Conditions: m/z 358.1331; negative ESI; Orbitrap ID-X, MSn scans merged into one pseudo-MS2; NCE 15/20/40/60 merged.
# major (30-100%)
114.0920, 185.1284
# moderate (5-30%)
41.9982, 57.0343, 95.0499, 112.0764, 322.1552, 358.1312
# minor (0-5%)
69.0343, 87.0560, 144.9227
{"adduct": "[M+Cl]-", "neutral_mass": "323.1645", "formula": "C16H22FN3O3", "precursor_ion": "C16H22ClFN3O3-", "fragments": "185.1284 C9H17N2O2-, 114.0920 C6H12NO-, 112.0764 C6H10NO-, 95.0499 C6H7O-, 57.0343 C3H5O-", "diagnostic_ions": "41.9982 = cyanate", "groups": "urea, carbamate, benzene ring, aryl fluoride", "smiles": "CCNC(=O)NC1CCCC(OC(=O)Nc2ccc(F)cc2)C1"}
